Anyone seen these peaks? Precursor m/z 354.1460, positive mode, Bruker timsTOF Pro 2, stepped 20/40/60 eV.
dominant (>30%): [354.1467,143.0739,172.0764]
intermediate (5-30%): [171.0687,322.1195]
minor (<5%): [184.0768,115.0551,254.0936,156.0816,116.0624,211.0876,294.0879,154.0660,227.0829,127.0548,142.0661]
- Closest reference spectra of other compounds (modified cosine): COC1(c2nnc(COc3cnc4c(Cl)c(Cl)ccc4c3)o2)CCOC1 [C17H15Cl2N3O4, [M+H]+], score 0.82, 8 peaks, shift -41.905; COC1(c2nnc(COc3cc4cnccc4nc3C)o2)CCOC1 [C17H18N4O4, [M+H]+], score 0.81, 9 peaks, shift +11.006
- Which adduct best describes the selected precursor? [M+H]+
- Exact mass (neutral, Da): 353.1376
- State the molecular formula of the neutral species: C19H19N3O4
- Fragment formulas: 172.0764 C11H10NO+, 171.0687 C11H9NO+, 143.0739 C10H9N+
- Predicted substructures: methoxy; benzene ring; pyridine
- Which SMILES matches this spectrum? COC1(c2nnc(COc3ccc(-c4ccccc4)nc3)o2)CCOC1
